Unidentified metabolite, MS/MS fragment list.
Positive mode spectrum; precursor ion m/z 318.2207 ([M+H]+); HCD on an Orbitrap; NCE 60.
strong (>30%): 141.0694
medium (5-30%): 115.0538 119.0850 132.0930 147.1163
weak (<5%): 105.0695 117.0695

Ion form [M+H]+; neutral M computed as 318.2207 - 1.0073 = 317.2134.
Searched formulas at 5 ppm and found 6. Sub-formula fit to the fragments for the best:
C13H25F2N7 -1.7 ppm, 22%
C23H27N -2.9 ppm, 100%
C16H32NO3P +4.5 ppm, 7%
We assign C23H27N, which fits the MS/MS peaks best (-2.9 ppm; RDBE = 11).
Peak-by-peak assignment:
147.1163 C11H15+, loss of C12H13N
141.0694 C11H9+, loss of C12H19N
132.0930 C10H12+, loss of C13H16N
119.0850 C9H11+, loss of C14H17N
117.0695 C9H9+, loss of C14H19N
115.0538 C9H7+, loss of C14H21N
105.0695 C8H9+, loss of C15H19N
The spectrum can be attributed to butenafine, C23H27N, CN(Cc1ccc(C(C)(C)C)cc1)Cc1cccc2ccccc12.
